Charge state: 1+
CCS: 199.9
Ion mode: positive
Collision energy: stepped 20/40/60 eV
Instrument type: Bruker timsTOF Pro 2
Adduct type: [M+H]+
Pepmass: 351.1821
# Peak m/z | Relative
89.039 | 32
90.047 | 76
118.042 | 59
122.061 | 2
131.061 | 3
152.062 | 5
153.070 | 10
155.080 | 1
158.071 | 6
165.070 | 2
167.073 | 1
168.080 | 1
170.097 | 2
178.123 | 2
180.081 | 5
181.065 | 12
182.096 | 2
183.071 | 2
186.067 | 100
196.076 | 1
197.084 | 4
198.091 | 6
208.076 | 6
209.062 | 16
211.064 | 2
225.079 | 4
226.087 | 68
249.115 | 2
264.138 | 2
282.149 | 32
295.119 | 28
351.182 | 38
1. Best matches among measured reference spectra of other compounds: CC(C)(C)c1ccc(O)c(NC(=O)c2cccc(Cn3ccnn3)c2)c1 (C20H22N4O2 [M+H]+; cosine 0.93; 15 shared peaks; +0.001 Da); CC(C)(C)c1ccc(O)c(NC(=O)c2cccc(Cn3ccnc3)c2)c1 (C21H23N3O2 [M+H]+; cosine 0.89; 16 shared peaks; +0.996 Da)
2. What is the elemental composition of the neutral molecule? C20H22N4O2
3. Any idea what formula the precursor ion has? C20H23N4O2+
4. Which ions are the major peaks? 226.087 C14H12NO2+, 186.067 C10H8N3O+, 90.047 C7H6+
5. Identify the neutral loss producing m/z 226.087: C6H11N3
6. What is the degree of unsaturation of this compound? 12
7. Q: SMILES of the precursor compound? CC(C)(C)c1ccc(O)c(NC(=O)c2cccc(Cn3cncn3)c2)c1
